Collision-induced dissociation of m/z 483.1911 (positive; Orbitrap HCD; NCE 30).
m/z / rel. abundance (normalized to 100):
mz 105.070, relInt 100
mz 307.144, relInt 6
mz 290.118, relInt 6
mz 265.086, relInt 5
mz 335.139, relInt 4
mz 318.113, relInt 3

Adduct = [M+H]+
Formula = C29H26N2O5
Smiles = Cc1noc(-c2ccc(-c3ccc(C4(C(=O)O)CC4)cc3)cc2)c1NC(=O)OC(C)c1ccccc1
